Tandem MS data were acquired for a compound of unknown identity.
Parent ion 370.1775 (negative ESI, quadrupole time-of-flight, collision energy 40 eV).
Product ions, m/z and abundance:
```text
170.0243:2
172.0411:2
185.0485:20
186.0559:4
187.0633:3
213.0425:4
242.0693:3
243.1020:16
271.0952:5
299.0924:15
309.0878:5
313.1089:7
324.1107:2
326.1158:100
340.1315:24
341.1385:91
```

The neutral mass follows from [M-H]- as 370.1775 + 1.0073 = 371.1848 Da.
Of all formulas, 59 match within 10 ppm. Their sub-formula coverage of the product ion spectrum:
C20H25N3O4 +0.7 ppm, 98%
C12H29N5O6S +2.5 ppm, 95%
C15H26ClN7O2 +3.0 ppm, 93%
C11H24F3N9S +5.5 ppm, 95%
Selected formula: C20H25N3O4 (error +0.7 ppm, RDBE 10).
Interpretation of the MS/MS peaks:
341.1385 C18H19N3O4-, loss of C2H5
340.1315 C18H18N3O4-, loss of C2H6
326.1158 C17H16N3O4-, loss of C3H8
313.1089 C16H15N3O4-, loss of C4H9
309.0878 C17H13N2O4-, loss of C3H11N
299.0924 C15H13N3O4-, loss of C5H11
185.0485 C11H7NO2-, loss of C9H17N2O2
Q: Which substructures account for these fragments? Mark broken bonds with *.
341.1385 *Oc1cc2c(c3[nH]c(C(=O)N4CCC(C(N)=O)CC4)cc13)OC(C)C2
340.1315 *Oc1cc2c(c3[nH]c(C(=O)N4CCC(C(N)=O)CC4)cc13)OC(C)C2
326.1158 *Oc1cc2c(c3[nH]c(C(=O)N4CCC(C(N)=O)CC4)cc13)OC(*)C2
185.0485 *Oc1cc2c(c3[nH]c(*)cc13)OC(C)C2
With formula C20H25N3O4, the structure that explains the spectrum is CCOc1cc2c(c3[nH]c(C(=O)N4CCC(C(N)=O)CC4)cc13)OC(C)C2.
This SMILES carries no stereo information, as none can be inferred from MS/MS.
